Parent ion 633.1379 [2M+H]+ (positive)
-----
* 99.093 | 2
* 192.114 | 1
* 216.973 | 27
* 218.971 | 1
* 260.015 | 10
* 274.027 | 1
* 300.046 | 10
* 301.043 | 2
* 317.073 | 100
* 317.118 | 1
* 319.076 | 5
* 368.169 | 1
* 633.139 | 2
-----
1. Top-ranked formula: C13H17ClN2O3S
2. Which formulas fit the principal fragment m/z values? 300.046 C13H15ClNO3S+, 260.015 C10H11ClNO3S+
3. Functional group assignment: amide, sulfone, secondary amine, benzene ring, piperazine, aryl chloride
4. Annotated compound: 1-(2-chloro-5-methanesulfonylbenzoyl)-2-methylpiperazine
5. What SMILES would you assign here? c1c(S(C)(=O)=O)ccc(Cl)c1C(=O)N1CCNCC1C
6. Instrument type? Bruker timsTOF Pro 2
7. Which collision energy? stepped 20/40/60 eV
8. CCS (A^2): 237.4
